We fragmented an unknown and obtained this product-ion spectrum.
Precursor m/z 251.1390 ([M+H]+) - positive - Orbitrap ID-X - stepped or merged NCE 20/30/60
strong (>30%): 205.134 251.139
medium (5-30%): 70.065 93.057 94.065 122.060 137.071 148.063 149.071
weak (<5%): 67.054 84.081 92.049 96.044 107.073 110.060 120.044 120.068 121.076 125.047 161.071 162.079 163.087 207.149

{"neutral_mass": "250.1317", "precursor_ion": "C13H19N2O3+", "formula": "C13H18N2O3", "groups": "carboxylic acid; amide; pyridine", "smiles": "N(C(=O)c1cncc(C)c1)C(CC(C)C)C(=O)O"}
